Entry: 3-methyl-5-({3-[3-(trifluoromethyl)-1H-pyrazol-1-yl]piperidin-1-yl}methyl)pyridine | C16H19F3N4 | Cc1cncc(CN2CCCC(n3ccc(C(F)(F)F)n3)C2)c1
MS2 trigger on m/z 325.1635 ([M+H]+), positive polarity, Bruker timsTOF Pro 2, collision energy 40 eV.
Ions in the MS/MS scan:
77.040 (7), 79.055 (6), 93.058 (5), 106.066 (100), 108.082 (59), 120.082 (4), 146.097 (3), 189.139 (33)
Ion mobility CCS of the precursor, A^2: 169.1
